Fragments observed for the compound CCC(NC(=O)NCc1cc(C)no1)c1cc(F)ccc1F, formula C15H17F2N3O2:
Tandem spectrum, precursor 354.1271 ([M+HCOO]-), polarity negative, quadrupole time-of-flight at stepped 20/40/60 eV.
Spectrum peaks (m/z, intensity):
strong (>30%): 113.021 288.115 308.121
medium (5-30%): 93.014 96.009 167.019 245.110
weak (<5%): 136.051 176.053 204.081
CCS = 182.6
